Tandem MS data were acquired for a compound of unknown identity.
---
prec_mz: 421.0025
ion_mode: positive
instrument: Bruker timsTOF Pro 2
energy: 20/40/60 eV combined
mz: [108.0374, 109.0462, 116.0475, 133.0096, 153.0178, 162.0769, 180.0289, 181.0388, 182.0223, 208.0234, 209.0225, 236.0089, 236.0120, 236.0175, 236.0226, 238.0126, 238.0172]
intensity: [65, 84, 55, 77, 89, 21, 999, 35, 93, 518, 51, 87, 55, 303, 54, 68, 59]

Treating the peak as [M+H]+ leaves a neutral of 421.0025 - 1.0073 = 419.9952 Da.
Allowing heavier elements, C18H14BrFN2O2S fits at +2.1 ppm (RDBE 12).
Fragment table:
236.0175 C11H7FNO2S+, loss of C7H8BrN
208.0234 C10H7FNOS+, loss of C8H8BrNO
180.0289 C9H7FNS+, loss of C9H8BrNO2
116.0475 C8H6N+, loss of C10H9BrFNO2S
109.0462 C7H6F+, loss of C11H9BrN2O2S; fluorobenzyl
The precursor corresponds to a C18H14BrFN2O2S species with structure Cc1cc(NC(=O)Cn2c(-c3ccc(F)cc3)csc2=O)ccc1Br.
